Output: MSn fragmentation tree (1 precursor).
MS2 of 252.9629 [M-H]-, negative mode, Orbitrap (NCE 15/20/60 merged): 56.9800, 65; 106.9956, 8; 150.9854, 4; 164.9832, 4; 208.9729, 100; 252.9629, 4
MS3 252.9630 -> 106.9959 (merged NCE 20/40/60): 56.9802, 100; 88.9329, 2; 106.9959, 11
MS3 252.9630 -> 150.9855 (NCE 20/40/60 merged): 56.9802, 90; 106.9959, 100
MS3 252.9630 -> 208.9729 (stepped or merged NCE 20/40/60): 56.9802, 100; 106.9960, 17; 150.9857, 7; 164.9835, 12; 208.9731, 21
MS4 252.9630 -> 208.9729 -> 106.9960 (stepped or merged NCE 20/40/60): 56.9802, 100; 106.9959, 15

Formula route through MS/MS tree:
C10H5O4S2- -(CO2)-> C9H5O2S2-
{"formula": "C10H6O4S2", "smiles": "O=C(O)c1ccc(-c2ccc(C(=O)O)s2)s1"}
